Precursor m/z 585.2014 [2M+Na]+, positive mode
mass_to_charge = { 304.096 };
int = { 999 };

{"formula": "C14H16FNO4", "fragments": "304.096 C14H16FNNaO4+", "rdbe": "7", "instrument": "Bruker timsTOF Pro 2", "collision_energy": "20/40/60 eV combined", "ccs": "231.5"}
